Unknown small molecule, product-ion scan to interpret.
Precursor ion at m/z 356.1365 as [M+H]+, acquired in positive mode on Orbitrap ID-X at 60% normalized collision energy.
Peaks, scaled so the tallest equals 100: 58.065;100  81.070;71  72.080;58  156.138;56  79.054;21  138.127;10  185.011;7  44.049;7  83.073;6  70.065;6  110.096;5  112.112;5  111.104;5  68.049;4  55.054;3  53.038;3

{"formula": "C16H22ClN3O4", "smiles": "CC(C(=O)Nc1cc([N+](=O)[O-])ccc1Cl)N(C)CC1CCCC1O"}
